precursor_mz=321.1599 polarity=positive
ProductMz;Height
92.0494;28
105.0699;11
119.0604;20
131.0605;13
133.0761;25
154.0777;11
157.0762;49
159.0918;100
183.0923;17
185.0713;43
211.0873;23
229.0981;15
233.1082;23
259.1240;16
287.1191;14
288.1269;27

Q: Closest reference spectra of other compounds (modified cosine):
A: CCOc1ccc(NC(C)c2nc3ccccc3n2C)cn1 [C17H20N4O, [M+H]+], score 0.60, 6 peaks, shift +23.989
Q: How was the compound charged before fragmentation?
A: [M+H]+
Q: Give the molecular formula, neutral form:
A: C20H20N2O2
Q: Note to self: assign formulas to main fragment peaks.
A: 288.1269 C19H16N2O+, 185.0713 C11H9N2O+, 159.0918 C10H11N2+, 157.0762 C10H9N2+, 92.0494 C6H6N+
Q: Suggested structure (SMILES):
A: Cc1ccc(C2Nc3ccccc3NC3=C2C(=O)OC(C)C3)cc1
Q: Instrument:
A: Orbitrap ID-X
Q: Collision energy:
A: NCE 60
